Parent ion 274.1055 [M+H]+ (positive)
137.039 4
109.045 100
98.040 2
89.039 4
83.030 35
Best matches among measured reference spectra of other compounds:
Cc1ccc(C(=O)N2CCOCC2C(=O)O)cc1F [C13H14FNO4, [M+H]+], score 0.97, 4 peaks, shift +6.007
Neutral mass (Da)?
273.0977
Give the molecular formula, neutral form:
C13H14F3NO2
Annotated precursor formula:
C13H15F3NO2+
What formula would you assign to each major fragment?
137.039 C8H6FO+; 109.045 C7H6F+; 83.030 C5H4F+
Any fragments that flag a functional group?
109.045 = fluorobenzyl
Best-matching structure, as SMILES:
Cc1c(F)cccc1C(=O)N1CCC(O)(C(F)F)C1
Which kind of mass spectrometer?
Bruker timsTOF Pro 2
Which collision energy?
60 eV
Collision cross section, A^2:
156.1
